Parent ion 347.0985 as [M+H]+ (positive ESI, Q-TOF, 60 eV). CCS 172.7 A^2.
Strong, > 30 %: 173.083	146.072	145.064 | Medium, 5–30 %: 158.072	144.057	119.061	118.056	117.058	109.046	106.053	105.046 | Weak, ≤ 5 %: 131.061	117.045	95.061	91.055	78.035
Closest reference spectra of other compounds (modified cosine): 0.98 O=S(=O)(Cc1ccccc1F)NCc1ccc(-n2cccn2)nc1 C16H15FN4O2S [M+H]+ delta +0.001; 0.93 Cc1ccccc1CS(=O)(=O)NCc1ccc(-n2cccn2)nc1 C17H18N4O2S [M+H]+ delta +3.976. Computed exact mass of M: 346.0900. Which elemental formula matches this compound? C16H15FN4O2S. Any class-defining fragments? 109.046 = fluorobenzyl, 91.055 = benzyl/tropylium. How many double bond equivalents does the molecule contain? 11. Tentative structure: O=S(=O)(Cc1cccc(F)c1)NCc1ccc(-n2cccn2)nc1.
